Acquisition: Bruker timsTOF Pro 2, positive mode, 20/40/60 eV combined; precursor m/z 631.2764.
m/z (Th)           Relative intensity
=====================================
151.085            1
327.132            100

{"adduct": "[2M+Na]+", "neutral_mass": "304.1423", "formula": "C16H20N2O4", "fragments": "327.132 C16H20N2NaO4+", "rdbe": "8", "groups": "carboxylic acid, amide, lactam, benzene ring, piperazine", "smiles": "CC1(C)C(=O)NCCN1C(=O)CCc1ccccc1C(=O)O"}
